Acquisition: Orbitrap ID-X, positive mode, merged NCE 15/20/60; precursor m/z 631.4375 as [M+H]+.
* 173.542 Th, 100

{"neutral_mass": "630.4296", "formula": "C38H59FO6"}
